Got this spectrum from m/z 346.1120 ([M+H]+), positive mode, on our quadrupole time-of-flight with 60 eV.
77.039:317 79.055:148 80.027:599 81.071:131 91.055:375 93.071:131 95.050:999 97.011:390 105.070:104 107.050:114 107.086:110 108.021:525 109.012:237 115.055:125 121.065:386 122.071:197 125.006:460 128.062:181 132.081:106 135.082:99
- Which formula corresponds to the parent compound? C18H19NO4S
- What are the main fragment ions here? 125.006 C6H5OS+; 109.012 C6H5S+; 108.021 C6H4O2+; 97.011 C5H5S+; 95.050 C6H7O+; 80.027 C5H4O+; 79.055 C6H7+; 77.039 C6H5+
- m/z 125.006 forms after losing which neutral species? C12H15NO3
- Top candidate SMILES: O=C(NC12CCCC1C2)c1ccc(CS(=O)(=O)c2ccccc2)o1
